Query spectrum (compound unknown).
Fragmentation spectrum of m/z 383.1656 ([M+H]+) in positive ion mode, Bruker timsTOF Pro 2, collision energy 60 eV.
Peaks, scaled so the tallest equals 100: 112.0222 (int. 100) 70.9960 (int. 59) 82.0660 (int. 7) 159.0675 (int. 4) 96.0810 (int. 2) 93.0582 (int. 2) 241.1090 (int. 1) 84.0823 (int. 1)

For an [M+H]+ ion, the uncharged species has mass 383.1656 - 1.0073 = 382.1583 Da.
Of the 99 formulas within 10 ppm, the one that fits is C19H22N6OS (+1.9 ppm, RDBE 12).
Fragment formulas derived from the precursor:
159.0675 C8H7N4+, loss of C11H16N2OS
112.0222 C5H6NS+, loss of C14H17N5O
82.0660 C5H8N+, loss of C14H15N5OS
Fragment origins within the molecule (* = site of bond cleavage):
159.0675 *Nc1ccc(-n2nccn2)cc1
112.0222 *Cc1csc(C)n1
82.0660 *C1CCN(*)CC1
Record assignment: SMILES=Cc1nc(CN2CCC(C(=O)Nc3ccc(-n4nccn4)cc3)CC2)cs1; formula=C19H22N6OS
